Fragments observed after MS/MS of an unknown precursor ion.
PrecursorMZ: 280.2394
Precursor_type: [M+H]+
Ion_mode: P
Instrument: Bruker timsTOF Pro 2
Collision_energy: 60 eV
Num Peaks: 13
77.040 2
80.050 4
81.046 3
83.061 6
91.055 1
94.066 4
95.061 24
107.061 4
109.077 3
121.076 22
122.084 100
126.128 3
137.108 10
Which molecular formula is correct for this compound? C16H29N3O
What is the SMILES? CC1(C)CC(O)CCN(Cc2c[nH]nc2C(C)(C)C)C1
Putative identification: 1-[(3-tert-butyl-1H-pyrazol-4-yl)methyl]-6,6-dimethylazepan-4-ol
